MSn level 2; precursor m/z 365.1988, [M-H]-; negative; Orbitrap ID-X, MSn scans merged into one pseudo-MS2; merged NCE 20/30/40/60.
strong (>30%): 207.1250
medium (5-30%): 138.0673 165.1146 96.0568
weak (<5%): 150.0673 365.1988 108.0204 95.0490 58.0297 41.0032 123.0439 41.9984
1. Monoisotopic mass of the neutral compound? 366.2056
2. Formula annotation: C21H26N4O2
3. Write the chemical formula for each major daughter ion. 207.1250 C10H15N4O-, 165.1146 C8H13N4-, 150.0673 C7H8N3O-, 138.0673 C6H8N3O-, 96.0568 C4H6N3-
4. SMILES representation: CC(=O)Nc1cn[nH]c1C1CCCN(C(=O)C2CCCc3ccccc32)C1
